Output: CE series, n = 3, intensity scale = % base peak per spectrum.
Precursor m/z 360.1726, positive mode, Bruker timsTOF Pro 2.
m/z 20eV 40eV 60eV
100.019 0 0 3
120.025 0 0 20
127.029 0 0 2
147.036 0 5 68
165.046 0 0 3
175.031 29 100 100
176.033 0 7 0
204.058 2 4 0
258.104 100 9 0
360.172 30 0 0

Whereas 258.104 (C14H13FN3O+) is the most intense fragment under gentle conditions, 175.031 (C9H4FN2O+) prevails under harsh ones.
1. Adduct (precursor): [M+H]+
2. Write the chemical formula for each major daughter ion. 258.104 C14H13FN3O+; 175.031 C9H4FN2O+; 147.036 C8H4FN2+
3. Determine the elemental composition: C19H22FN3O3
4. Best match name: 6-fluoro-7-{4-[(oxolan-2-yl)methoxy]piperidine-1-carbonyl}quinoxaline
5. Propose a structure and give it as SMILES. C1COC(COC2CCN(C(=O)c3cc4nccnc4cc3F)CC2)C1
